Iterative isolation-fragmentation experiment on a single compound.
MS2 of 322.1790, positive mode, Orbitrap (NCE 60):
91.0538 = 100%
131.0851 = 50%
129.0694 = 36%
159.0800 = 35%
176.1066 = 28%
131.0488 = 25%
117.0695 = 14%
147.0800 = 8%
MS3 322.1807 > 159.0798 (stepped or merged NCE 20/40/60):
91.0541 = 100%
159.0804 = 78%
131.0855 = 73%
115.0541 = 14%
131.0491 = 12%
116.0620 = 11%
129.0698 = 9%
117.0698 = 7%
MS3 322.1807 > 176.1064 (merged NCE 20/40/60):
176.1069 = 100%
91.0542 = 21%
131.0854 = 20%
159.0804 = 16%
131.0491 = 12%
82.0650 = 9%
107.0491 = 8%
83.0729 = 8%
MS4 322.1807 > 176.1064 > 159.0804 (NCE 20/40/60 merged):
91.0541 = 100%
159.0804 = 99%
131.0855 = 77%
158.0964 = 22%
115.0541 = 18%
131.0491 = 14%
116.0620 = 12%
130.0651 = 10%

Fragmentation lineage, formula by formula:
C21H24NO2+ -(C10H13NO)-> C11H11O+
C21H24NO2+ -(C10H10O)-> C11H14NO+ -(H3N)-> C11H11O+
adduct: [M+H]+
formula: C21H23NO2
smiles: c1ccccc1CCCC(=O)NCCCc1cc2ccccc2o1
name: N-(3-(benzofuran-2-yl)propyl)-4-phenylbutanamide
